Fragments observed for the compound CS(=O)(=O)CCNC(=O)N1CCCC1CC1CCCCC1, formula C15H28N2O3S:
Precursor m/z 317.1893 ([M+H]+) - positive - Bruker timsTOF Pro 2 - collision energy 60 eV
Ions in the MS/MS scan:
70.0655;100 C4H8N+,95.0860;74 C7H11+,81.0703;40 C6H9+,98.0608;38 C5H8NO+,67.0546;36 C5H7+,79.0547;24 C6H7+
93.0702;20 C7H9+,109.1021;13 C8H13+
